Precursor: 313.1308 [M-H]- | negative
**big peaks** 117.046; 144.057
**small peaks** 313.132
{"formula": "C16H18N4O3", "precursor_ion": "C16H17N4O3-", "groups": "carboxylic acid; amide; benzene ring; piperidine", "smiles": "CC1(C(=O)O)CCN(C(=O)c2ncn(-c3ccccc3)n2)CC1", "instrument": "Bruker timsTOF Pro 2", "collision_energy": "40 eV", "ccs": "198.7"}
